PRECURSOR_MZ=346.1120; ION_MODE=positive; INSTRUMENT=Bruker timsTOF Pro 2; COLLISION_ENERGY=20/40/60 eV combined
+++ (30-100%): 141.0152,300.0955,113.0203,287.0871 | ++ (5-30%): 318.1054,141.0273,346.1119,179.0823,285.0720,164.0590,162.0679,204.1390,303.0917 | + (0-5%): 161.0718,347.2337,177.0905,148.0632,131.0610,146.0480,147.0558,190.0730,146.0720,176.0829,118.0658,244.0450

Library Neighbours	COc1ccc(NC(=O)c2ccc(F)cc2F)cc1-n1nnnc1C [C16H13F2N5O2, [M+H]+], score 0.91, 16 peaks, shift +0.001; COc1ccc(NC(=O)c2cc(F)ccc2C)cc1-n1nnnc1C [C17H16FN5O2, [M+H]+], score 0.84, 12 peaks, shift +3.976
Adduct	[M+H]+
Neutral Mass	345.1037
Candidate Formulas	C13H22F3NO2S2 (+0.9 ppm), C16H13F2N5O2 (+2.9 ppm), C16H21F2NOS2 (+4.2 ppm), C13H26Cl2NO3P (+5.8 ppm); 72 CHNOPSFCl formulas within 10 ppm
Formula	C16H13F2N5O2
Fragments	141.0152 C7H3F2O+; 113.0203 C6H3F2+
Smiles	COc1ccc(NC(=O)c2ccc(F)c(F)c2)cc1-n1nnnc1C
